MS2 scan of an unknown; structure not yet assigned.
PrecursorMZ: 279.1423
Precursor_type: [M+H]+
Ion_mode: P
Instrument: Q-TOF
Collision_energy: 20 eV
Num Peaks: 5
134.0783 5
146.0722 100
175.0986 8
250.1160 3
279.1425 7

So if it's [M+H]+, the molecule itself is 279.1423 - 1.0073 = 278.1350 Da.
Entry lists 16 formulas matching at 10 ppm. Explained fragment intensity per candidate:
C9H14N10O -0.7 ppm, 93%
C11H17F3N4O -1.5 ppm, 4%
C14H16F2N4 +2.6 ppm, 100%
The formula C14H16F2N4 best accounts for the observed fragments, at +2.6 ppm and RDBE 8.
So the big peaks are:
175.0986 C9H11N4+, loss of C5H6F2
146.0722 C8H8N3+, loss of C6H9F2N
134.0783 C6H10F2N+, loss of C8H7N3
Conclusion: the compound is C1(C(C)NCc2nncn2-c2ccccc2)CC1(F)F, formula C14H16F2N4.
